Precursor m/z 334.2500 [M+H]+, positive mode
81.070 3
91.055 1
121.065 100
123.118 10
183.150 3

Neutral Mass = 333.2416
Candidate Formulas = C12H31N9S (+1.2 ppm), C18H36ClNO2 (-2.2 ppm), C19H31N3O2 (+3.3 ppm), C16H35N3O2S (-6.8 ppm), C12H28FN9O (+7.9 ppm); 10 CHNOPSFCl formulas within 10 ppm
Formula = C19H31N3O2
Fragments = 123.118 C9H15+; 121.065 C8H9O+; 81.070 C6H9+
Diagnostic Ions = 121.065 = methoxybenzyl
Groups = methoxy; secondary amine; urea; benzene ring; piperidine
Smiles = COc1ccc(CN(C)C(=O)NC2CC(C)(C)NC(C)(C)C2)cc1
Instrument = Bruker timsTOF Pro 2
Collision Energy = 40 eV
Ccs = 183.9
